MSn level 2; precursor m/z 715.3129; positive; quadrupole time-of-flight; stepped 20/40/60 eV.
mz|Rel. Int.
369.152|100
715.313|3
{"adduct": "[2M+Na]+", "formula": "C15H21F3N4O2"}
